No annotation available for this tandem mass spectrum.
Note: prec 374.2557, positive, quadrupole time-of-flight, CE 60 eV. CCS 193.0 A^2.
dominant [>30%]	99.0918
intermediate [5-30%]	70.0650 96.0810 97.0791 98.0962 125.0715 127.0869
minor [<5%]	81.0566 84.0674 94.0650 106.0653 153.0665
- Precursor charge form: [M+H]+
- What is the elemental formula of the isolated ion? C20H32N5O2+
- Product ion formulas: 127.0869 C6H11N2O+; 99.0918 C5H11N2+; 96.0810 C6H10N+
- If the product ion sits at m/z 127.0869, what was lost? C14H21N3O
- What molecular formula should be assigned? C20H31N5O2
- Determine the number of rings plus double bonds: 8
- Structure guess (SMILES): C1CN(CC(=O)N(C)C2CCN(CCc3ccccn3)CC2)CC(=O)N1C
